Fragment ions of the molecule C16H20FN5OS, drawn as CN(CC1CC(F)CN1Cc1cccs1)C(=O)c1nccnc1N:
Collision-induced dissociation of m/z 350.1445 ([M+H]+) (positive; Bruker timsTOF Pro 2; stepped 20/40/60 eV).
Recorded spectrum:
strong (>30%): 97.0110 [C5H5S+]
medium (5-30%): 198.0750 [C10H13FNS+] 332.1339 [C16H19FN5S+] 350.1451 [C16H21FN5OS+]
weak (<5%): 223.0992 [C10H12FN4O+]
CCS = 173.1
